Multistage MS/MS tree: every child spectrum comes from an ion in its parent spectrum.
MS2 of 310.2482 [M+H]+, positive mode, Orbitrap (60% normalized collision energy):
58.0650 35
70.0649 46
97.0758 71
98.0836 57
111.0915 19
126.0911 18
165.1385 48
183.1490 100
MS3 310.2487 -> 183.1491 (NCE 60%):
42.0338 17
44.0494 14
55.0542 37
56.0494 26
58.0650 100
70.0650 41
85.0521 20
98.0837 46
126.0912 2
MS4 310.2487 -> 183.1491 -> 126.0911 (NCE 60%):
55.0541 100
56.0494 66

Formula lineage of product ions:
C17H32N3O2+ -(C7H13NO)-> C10H19N2O+ -(C3H7N)-> C7H12NO+
Formula: C17H31N3O2
Smiles: O=C(CN1CCN(CC(O)C2CC2)CC1)N1CCCCCC1
